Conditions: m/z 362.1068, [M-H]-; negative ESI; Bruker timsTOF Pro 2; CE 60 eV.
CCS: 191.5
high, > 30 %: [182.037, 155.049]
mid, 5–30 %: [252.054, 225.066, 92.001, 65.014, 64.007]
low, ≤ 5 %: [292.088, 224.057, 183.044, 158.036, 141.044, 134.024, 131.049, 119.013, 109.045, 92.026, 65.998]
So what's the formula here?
C19H14FN5O2
Give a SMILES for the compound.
O=C(Cc1ccccc1F)Nc1ccc(-n2ncc3c(=O)[nH]cnc32)cc1
